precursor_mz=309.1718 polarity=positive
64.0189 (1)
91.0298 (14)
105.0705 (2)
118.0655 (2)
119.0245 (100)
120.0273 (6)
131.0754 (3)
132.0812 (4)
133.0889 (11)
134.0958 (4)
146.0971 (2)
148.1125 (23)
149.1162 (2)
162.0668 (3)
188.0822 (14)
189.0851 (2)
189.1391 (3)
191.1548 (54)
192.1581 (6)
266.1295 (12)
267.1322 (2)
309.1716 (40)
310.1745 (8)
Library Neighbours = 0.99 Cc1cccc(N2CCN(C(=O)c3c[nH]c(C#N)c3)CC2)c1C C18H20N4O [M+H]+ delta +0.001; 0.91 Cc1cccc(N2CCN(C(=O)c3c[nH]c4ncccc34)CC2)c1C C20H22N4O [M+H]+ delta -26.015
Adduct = [M+H]+
Formula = C18H20N4O
Fragments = 266.1295 C16H16N3O+; 191.1548 C12H19N2+; 188.0822 C10H10N3O+; 148.1125 C10H14N+; 133.0889 C9H11N+; 132.0812 C9H10N+; 119.0245 C6H3N2O+; 91.0298 C5H3N2+
Smiles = [nH]1cc(C(=O)N2CCN(c3cc(C)ccc3C)CC2)cc1C#N
Instrument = Bruker timsTOF Pro 2
Collision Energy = stepped 20/40/60 eV
Ccs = 184.2
